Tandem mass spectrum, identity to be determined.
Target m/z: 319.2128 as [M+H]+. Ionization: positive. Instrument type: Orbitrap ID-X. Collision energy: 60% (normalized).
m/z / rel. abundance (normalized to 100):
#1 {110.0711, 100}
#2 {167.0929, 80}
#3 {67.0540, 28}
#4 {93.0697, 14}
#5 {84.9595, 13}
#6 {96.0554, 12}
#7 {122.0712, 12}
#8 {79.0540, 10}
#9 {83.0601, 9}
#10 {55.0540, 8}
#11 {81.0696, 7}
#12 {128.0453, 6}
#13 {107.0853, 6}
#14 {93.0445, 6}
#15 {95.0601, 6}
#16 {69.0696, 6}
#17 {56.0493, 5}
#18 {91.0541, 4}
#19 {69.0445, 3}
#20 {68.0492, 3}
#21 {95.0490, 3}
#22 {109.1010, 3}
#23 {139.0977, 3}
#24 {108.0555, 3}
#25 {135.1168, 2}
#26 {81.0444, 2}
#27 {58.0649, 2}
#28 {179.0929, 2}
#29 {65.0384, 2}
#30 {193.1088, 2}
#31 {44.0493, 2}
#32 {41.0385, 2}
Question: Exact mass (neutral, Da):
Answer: 318.2056
Question: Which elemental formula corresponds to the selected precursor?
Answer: C17H27N4O2+
Question: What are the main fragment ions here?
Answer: 167.0929 C7H11N4O+, 110.0711 C5H8N3+, 67.0540 C5H7+
Question: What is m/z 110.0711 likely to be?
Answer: C5H8N3+
Question: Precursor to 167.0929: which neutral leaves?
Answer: C10H16O
Question: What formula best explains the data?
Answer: C17H26N4O2
Question: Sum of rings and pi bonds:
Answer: 7
Question: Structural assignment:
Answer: C(CC(=O)Nc1cc2n(n1)CCN(C)C2=O)C1CCCCCC1
